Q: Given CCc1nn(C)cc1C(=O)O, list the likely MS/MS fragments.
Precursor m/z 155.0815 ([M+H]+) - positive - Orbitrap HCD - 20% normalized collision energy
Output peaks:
83.0601 267 C4H7N2+
111.0915 325 C6H11N2+
127.0500 26 C5H7N2O2+
155.0814 999 C7H11N2O2+
